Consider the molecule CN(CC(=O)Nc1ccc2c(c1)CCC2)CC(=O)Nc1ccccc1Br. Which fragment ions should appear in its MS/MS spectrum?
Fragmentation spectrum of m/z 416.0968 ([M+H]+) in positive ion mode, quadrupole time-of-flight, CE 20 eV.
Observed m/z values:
abundant	217.1344 [C13H17N2O+]
less abundant	255.0131 [C10H12BrN2O+]	416.0994 [C20H23BrN3O2+]	146.0975 [C10H12N+]
low abundance	183.9769 [C7H7BrN+]
CCS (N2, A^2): 194.2
